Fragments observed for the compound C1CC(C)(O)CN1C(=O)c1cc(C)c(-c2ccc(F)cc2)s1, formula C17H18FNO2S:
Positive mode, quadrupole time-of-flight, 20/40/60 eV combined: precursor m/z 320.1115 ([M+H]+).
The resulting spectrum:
Product m/z & Height \\
127.0547 & 3 \\
146.0532 & 6 \\
147.0611 & 39 \\
191.0332 & 3 \\
219.0287 & 100 \\
302.1014 & 15 \\
320.1119 & 18 \\
